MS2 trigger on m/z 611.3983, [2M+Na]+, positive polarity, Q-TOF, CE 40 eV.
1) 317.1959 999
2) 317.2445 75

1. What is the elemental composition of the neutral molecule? C15H26N4O2
